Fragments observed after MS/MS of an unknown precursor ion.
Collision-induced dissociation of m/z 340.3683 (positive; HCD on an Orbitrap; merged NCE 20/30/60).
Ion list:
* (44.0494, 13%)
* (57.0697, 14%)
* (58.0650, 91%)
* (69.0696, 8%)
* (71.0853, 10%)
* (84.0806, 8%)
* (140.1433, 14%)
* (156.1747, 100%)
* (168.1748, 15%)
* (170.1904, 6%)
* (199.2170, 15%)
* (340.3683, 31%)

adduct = [M+H]+
neutral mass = 339.3613
precursor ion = C21H46N3+
fragments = 199.2170 C12H27N2+; 168.1748 C11H22N+; 156.1747 C10H22N+; 140.1433 C9H18N+; 71.0853 C5H11+; 58.0650 C3H8N+; 57.0697 C4H9+; 44.0494 C2H6N+
diagnostic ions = 57.0697 = butyl cation
formula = C21H45N3
rdbe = 1
class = Diazinanes
groups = primary amine; tertiary amine
smiles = CCCCC(CC)CN1CN(CC(CC)CCCC)CC(C)(N)C1
name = hexetidine
